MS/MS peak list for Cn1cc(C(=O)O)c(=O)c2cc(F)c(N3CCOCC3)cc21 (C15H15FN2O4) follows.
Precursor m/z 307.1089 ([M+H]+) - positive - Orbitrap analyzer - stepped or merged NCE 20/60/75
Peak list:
intense [over 30%]:
307.1088
moderate [5 to 30%]:
175.0664, 192.0817, 233.1084
faint [up to 5%]:
147.0474, 148.0553, 169.0758, 185.0708, 245.1084, 261.1034, 289.0986
